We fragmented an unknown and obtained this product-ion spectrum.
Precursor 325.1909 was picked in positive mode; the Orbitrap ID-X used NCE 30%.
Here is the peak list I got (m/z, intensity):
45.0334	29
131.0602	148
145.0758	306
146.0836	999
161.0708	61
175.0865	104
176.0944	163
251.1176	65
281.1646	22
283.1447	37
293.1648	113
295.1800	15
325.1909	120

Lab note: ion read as [M+H]+, so M = 325.1909 - 1.0073 = 324.1836 Da.
Tolerance 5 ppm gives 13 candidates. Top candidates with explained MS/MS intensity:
C20H24N2O2 -0.5 ppm, 98%
C17H25FN2O3 -4.0 ppm, 90%
C13H21FN8O +4.3 ppm, 92%
Most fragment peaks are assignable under C20H24N2O2, so it is kept (-0.5 ppm, RDBE 10).
Peak-by-peak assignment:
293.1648 C19H21N2O+, loss of methanol (CH4O)
176.0944 C10H12N2O+, loss of C10H13O
146.0836 C9H10N2+, loss of C11H15O2
145.0758 C9H9N2+, loss of C11H16O2
131.0602 C8H7N2+, loss of C12H18O2
Conclusion: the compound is COCn1c(COc2cc(C)ccc2C(C)C)nc2ccccc21, formula C20H24N2O2.
